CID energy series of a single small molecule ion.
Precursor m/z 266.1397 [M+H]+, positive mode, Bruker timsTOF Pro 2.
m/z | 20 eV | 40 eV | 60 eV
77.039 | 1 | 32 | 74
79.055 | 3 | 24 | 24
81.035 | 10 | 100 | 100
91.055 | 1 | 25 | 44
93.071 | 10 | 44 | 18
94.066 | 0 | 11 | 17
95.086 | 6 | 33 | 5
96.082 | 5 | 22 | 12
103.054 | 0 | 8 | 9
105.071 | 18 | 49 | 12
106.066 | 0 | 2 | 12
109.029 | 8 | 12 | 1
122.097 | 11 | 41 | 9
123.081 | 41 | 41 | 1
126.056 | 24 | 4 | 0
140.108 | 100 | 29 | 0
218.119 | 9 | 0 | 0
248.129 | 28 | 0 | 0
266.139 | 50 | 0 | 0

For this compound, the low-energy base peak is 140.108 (C8H14NO+) and the high-energy base peak is 81.035 (C5H5O+).
Empirical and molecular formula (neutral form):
C14H19NO4
2D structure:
O=C(Cc1ccoc1)NC1CC(O)C12CCOCC2
